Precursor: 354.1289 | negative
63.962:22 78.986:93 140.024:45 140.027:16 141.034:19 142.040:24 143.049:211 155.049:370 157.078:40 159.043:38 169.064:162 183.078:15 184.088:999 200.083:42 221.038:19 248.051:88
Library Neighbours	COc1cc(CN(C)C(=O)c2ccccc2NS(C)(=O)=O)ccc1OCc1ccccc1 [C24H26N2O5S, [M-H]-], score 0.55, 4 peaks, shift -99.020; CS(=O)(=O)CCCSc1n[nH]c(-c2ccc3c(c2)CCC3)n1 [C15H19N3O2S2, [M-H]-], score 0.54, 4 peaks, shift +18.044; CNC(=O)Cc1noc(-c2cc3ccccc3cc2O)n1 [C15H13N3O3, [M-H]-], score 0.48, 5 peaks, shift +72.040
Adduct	[M-H]-
Neutral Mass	355.1354
Formula	C19H21N3O2S
Smiles	O=S(C)(=O)c1ccc2ncnc(NC(CC)Cc3ccccc3)c2c1
Name	6-methanesulfonyl-N-(1-phenylbutan-2-yl)quinazolin-4-amine
Instrument	Bruker timsTOF Pro 2
Collision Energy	60 eV
Ccs	188.5
